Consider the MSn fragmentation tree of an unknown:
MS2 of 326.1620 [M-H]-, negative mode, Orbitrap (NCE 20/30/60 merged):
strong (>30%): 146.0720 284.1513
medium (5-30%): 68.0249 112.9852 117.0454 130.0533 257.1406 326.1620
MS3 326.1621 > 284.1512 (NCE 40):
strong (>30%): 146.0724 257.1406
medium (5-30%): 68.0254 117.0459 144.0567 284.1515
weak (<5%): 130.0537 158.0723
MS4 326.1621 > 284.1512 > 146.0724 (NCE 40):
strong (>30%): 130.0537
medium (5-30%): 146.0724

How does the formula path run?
C17H20N5O2- -(C2H2O)-> C15H18N5O- -(C7H10N2O)-> C8H8N3-
Proposed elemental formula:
C17H21N5O2
Proposed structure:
c1(CNC(=O)C2CCCCN2C(C)=O)cccc(-n2cncn2)c1
